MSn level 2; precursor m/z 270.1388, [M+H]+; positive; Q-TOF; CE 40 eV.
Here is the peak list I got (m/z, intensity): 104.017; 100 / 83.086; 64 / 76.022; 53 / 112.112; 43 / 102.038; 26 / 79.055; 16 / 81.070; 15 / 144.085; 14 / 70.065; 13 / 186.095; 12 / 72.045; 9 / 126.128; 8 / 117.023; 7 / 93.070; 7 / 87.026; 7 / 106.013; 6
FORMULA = C11H19N5OS
SMILES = C(=O)(CSc1nnnn1C)N(C)C1CCCCC1
